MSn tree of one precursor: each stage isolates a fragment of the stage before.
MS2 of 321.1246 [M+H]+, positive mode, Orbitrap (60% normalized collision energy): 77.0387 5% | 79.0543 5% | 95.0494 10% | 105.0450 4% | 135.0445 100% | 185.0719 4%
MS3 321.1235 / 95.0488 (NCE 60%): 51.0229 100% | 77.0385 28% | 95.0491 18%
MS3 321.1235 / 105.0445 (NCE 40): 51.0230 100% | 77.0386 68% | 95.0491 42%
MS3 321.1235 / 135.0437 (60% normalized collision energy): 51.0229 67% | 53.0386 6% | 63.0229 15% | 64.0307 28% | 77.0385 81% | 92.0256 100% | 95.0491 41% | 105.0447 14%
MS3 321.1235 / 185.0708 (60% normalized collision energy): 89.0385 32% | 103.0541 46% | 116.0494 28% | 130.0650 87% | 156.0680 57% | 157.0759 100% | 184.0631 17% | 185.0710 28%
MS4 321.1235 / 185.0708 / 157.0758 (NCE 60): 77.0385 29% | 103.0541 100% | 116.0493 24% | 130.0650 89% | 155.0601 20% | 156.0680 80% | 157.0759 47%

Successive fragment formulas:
C19H17N2O3+, minus C13H10N2O2 gives C6H7O+
C19H17N2O3+, minus C11H10N2O gives C8H7O2+
C19H17N2O3+, minus C8H8O2 gives C11H9N2O+, minus CO gives C10H9N2+
FORMULA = C19H16N2O3
CLASS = Organoheterocyclic compounds > Isoquinolines and derivatives > Isoquinolones and derivatives
SMILES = COc1ccccc1C(=O)N1CCn2c1cc1ccccc1c2=O
